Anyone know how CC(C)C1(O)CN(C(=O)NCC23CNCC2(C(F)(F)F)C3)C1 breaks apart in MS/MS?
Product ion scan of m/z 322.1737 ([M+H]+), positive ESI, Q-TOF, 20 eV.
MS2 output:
Intense (>30%): 116.1081 [C6H14NO+] 207.0751 [C8H10F3N2O+] 322.1740 [C14H23F3N3O2+] | Moderate (5-30%): 142.0875 [C7H12NO2+] 159.1137 [C7H15N2O2+] 164.0695 [C9H10NO2+] | Faint (<5%): 98.0973 [C6H12N+]
Collision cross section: 171.5
